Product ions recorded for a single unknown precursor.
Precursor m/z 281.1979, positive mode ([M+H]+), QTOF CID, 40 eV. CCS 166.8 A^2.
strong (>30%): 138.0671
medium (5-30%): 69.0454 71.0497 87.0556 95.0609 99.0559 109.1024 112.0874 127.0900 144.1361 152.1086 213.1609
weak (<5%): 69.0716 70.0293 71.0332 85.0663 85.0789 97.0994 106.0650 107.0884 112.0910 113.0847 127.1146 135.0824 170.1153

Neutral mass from [M+H]+: 281.1979 - 1.0073 = 280.1906 Da.
Tolerance 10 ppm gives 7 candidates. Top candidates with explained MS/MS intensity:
C11H25FN4O3 -1.6 ppm, 12%
C14H24N4O2 +2.5 ppm, 93%
C12H29N2O3P -3.4 ppm, 12%
The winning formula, C14H24N4O2, shows a +2.5 ppm deviation and RDBE 5.
Which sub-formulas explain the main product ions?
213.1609 C11H21N2O2+, loss of C3H4N2
152.1086 C9H14NO+, loss of C5H11N3O
138.0671 C6H8N3O+, loss of C8H17NO
112.0874 C5H10N3+, loss of C9H15NO2
109.1024 C8H13+, loss of C6H12N4O2
99.0559 C4H7N2O+, loss of C10H18N2O
95.0609 C5H7N2+, loss of C9H18N2O2
87.0556 C3H7N2O+, loss of C11H18N2O
69.0454 C3H5N2+, loss of C11H20N2O2
Everything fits CC(C)C1OCCC1CNC(=O)NCCn1cccn1, a C14H24N4O2 molecule.
